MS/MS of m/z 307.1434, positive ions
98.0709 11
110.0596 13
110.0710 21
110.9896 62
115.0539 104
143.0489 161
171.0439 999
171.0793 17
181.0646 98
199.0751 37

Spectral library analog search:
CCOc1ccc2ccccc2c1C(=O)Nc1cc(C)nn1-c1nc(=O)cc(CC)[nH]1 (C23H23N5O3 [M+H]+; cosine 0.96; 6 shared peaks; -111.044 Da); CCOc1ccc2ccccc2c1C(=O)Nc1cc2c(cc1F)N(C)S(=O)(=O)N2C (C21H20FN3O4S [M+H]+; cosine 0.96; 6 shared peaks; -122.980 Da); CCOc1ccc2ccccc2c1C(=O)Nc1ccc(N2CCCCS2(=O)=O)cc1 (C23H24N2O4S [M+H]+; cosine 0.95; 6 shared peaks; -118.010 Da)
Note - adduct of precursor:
[M+H]+
Uncharged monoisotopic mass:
306.1368
Deduce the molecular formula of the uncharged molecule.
C19H18N2O2
What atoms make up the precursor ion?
C19H19N2O2+
Can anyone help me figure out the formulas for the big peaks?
171.0439 C11H7O2+; 143.0489 C10H7O+; 115.0539 C9H7+
Groups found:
amide; benzene ring; pyridine
Predicted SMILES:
CCOc1ccc2ccccc2c1C(=O)Nc1cc(C)ccn1
Structure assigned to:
2-ethoxy-N-(4-methyl-2-pyridinyl)-1-naphthamide
MS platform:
Orbitrap ID-X
CE:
NCE 60%
